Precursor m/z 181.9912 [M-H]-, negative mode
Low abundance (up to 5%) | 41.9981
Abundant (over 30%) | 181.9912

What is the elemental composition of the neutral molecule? C7H5NO3S
Give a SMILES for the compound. O=C1NS(=O)(=O)c2ccccc21
Identity: saccharin
Instrument: Orbitrap ID-X
CE: NCE 20
